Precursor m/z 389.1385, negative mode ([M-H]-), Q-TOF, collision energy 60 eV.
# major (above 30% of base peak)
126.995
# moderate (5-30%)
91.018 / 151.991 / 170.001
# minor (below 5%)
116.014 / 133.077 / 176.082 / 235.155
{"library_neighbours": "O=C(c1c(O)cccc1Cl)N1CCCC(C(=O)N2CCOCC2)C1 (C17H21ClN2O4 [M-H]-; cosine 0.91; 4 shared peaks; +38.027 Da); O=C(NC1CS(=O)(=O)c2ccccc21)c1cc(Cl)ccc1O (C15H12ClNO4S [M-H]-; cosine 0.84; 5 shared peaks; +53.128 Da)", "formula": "C19H23ClN4O3", "fragments": "170.001 C7H5ClNO2-; 151.991 C7H3ClNO-; 126.995 C6H4ClO-; 91.018 C6H3O-", "smiles": "Clc1ccc(O)c(C(=O)NCC2CCn3ncc(C(=O)NC(C)C)c3C2)c1"}
